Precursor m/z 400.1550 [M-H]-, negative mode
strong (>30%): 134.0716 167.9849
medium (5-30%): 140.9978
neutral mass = 401.1619
formula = C20H24ClN5O2
groups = methoxy; urea; benzene ring; piperidine; pyrimidine; aryl chloride
smiles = COc1ccc(Cl)cc1NC(=O)N1CCC(N(c2ccncn2)C2CC2)CC1
instrument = Orbitrap ID-X
collision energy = NCE 60
